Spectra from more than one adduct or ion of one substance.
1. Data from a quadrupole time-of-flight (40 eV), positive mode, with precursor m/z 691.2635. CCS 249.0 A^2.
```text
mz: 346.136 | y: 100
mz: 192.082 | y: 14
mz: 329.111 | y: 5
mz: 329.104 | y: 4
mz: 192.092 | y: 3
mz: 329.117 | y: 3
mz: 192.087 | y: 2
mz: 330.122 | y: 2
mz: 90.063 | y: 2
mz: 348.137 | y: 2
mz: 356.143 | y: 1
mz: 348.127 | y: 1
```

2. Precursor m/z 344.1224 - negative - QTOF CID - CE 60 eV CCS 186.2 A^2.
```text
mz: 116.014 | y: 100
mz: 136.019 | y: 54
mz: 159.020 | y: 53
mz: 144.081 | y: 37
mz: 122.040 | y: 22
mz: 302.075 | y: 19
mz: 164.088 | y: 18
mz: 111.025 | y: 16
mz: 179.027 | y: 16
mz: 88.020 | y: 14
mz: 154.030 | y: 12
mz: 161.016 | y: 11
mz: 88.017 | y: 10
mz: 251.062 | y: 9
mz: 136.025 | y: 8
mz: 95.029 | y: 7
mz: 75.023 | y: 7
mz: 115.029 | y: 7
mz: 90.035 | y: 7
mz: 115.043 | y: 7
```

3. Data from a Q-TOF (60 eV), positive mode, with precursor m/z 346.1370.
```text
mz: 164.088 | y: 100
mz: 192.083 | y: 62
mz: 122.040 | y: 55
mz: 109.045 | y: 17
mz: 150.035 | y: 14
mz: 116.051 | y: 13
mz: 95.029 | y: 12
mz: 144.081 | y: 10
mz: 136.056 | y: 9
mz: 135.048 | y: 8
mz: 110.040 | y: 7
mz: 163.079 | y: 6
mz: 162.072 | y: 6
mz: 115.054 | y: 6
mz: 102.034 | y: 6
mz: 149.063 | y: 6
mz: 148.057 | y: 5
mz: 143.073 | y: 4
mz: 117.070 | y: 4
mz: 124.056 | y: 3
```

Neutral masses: 345.1281 from 691.2635 as [2M+H]+, 345.1297 from 344.1224 as [M-H]-, 345.1297 from 346.1370 as [M+H]+.
1. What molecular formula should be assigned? C18H17F2N3O2
2. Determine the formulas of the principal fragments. from the [M-H]- precursor, 164.088 C10H11FN-, 144.081 C10H10N-, 122.040 C7H5FN-, 116.014 C7H2NO-, 95.029 C6H4F-
3. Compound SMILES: NC(=O)c1ccc(NC(=O)c2ccc(N3CCCC3)c(F)c2)cc1F
